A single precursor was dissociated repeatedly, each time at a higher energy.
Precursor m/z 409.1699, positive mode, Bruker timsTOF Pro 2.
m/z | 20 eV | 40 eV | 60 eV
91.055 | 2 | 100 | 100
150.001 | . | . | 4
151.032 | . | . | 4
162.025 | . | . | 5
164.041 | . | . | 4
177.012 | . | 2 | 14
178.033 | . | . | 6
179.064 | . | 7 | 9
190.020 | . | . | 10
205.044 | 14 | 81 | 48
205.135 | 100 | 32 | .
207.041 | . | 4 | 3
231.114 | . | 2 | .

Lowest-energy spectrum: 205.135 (C12H17N2O+) on top. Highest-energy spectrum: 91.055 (C7H7+) on top.
ADDUCT	[M+H]+
FRAGMENTS	205.135 C12H17N2O+, 205.044 C10H9N2OS+, 177.012 C8H5N2OS+, 91.055 C7H7+
FORMULA	C22H24N4O2S
SMILES	CCc1ccc2nc(NC(=O)NCC3CC(=O)N(Cc4ccccc4)C3)sc2c1
